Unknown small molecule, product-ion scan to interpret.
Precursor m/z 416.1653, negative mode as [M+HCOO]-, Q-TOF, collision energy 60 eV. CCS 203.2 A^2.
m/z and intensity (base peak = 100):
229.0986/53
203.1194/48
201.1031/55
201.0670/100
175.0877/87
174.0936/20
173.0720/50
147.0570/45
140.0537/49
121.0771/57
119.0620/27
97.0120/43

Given [M+HCOO]-, one obtains M = 416.1653 - 44.9982 = 371.1671 Da.
formula_candidates=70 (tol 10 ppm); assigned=C20H25N3O2S; error=+0.9 ppm; rdbe=10
Annotated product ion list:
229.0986 C13H13N2O2-, loss of C8H13NO2S
203.1194 C12H15N2O-, loss of C9H11NO3S
201.1031 C12H13N2O-, loss of C9H13NO3S
201.0670 C11H9N2O2-, loss of C10H17NO2S
175.0877 C10H11N2O-, loss of C11H15NO3S
173.0720 C10H9N2O-, loss of C11H17NO3S
147.0570 C8H7N2O-, loss of C13H19NO3S
140.0537 C7H10NS-, loss of C14H16N2O4
121.0771 C7H9N2-, loss of C14H17NO4S
Q: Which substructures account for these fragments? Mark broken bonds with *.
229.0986 *C(=O)NCc1cccc(NC(=O)C2CCC2)c1
203.1194 *NCc1cccc(NC(=O)C2CCC2)c1
201.1031 *NCc1cccc(NC(=O)C2CCC2)c1
175.0877 *CN(C)C(=O)NCc1cccc(*)c1
Match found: C20H25N3O2S / Cc1ccsc1CN(C)C(=O)NCc1cccc(NC(=O)C2CCC2)c1
